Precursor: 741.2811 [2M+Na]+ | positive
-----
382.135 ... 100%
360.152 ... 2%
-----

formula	C16H20F3N3O3
instrument	Bruker timsTOF Pro 2
collision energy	40 eV
ccs	275.2
